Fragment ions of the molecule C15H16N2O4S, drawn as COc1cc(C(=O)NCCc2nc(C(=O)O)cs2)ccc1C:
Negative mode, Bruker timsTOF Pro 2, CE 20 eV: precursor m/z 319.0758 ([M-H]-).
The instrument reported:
DOMINANT (above 30% of base peak): 275.0861 [C14H15N2O2S-] 188.0720. INTERMEDIATE (5-30%): 227.0831 273.0713 [C14H13N2O2S-] 164.0719 [C9H10NO2-] 234.0597. MINOR (below 5%): 319.0768 [C15H15N2O4S-] 132.0453 [C8H6NO-] 174.0559 [C10H8NO2-].
